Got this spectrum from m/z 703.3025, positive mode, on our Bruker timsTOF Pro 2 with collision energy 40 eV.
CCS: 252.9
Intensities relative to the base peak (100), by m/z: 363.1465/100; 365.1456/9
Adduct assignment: [2M+Na]+. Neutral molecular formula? C15H24N4O3S.
